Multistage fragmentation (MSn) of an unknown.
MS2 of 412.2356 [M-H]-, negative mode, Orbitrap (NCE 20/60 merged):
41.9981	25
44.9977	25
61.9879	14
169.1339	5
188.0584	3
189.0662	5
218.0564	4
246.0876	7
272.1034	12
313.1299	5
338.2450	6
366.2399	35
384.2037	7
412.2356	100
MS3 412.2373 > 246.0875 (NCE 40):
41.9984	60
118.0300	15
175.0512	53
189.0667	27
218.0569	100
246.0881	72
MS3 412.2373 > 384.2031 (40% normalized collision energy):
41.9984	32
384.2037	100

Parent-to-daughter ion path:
C22H30N5O3- -(C10H18N2)-> C12H12N3O3-
C22H30N5O3- -(C2H4)-> C20H26N5O3-
formula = C22H31N5O3
smiles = c12ccc(C(=O)N(C)C3CCN(C4CCN(C)CC4)C3)cc1[nH]c(=O)n(CC)c2=O
